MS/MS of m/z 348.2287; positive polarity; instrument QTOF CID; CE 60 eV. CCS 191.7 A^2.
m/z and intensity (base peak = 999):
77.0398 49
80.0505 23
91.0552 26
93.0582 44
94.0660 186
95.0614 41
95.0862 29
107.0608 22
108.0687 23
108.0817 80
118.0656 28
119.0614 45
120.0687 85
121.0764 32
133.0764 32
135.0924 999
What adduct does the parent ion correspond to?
[M+H]+
Molecular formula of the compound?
C19H29N3O3
What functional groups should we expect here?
ester, amide, methoxy, pyrazole
Identify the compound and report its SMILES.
COC(=O)CC1(CNC(=O)C2CCCc3nn(C)cc32)CCCCC1
